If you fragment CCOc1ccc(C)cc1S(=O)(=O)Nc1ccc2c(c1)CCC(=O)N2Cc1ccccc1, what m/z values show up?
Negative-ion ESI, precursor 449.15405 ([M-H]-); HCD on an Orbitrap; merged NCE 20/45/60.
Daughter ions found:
199.04244,100.0 C9H11O3S-
358.09824,76.3 C18H18N2O4S-
449.15372,61.8 C25H25N2O4S-
107.04957,34.8 C7H7O-
122.03651,11.4
159.05557,10.0 C9H7N2O-
251.11816,9.1 C16H15N2O-
330.10403,8.4 C17H18N2O3S-
330.06476,4.1
